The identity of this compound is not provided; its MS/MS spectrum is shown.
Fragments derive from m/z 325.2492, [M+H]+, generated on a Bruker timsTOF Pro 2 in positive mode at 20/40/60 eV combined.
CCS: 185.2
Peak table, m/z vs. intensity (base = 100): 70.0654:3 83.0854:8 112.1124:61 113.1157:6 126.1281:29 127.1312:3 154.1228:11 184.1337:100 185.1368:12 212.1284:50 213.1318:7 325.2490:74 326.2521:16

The [M+H]+ assignment implies a neutral mass of 325.2492 - 1.0073 = 324.2419 Da.
Filtering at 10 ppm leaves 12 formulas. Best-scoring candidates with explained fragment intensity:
C11H32N8OS -0.2 ppm, 37%
C18H32N2O3 +1.9 ppm, 86%
C16H34F2N2S +2.6 ppm, 53%
C16H29FN6 -5.7 ppm, 33%
Result: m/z 184.1337 explained (C10H18NO2+, C18H32N2O3); not explained (C16H34F2N2S).
C18H32N2O3 was retained as the molecular formula: +1.9 ppm, RDBE 4, best fragment agreement.
Key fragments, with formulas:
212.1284 C11H18NO3+, loss of C7H15N
184.1337 C10H18NO2+, loss of C8H15NO
154.1228 C9H16NO+, loss of C9H17NO2
126.1281 C8H16N+, loss of C10H17NO3
112.1124 C7H14N+, loss of C11H19NO3
The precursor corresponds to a C18H32N2O3 species with structure O=C(COCC(=O)N1CCCC(C)CC1)N1CCCC(C)CC1.
